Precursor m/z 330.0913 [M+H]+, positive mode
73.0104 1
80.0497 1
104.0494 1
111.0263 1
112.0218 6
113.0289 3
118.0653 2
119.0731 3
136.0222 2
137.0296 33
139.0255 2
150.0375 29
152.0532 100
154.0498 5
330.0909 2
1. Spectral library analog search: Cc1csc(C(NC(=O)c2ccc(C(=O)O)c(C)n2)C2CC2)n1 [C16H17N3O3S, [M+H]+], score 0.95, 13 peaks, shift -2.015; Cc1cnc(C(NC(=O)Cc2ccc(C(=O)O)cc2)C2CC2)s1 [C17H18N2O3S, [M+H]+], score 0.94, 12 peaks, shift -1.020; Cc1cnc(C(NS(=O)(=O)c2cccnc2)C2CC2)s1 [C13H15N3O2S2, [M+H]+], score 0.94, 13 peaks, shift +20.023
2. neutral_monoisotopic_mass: 329.0834
3. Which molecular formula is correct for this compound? C16H15N3O3S
4. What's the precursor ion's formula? C16H16N3O3S+
5. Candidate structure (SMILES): Cc1csc(C(NC(=O)c2cc(-c3ccco3)on2)C2CC2)n1
6. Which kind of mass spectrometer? Bruker timsTOF Pro 2
7. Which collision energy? 20/40/60 eV combined
8. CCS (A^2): 178.3
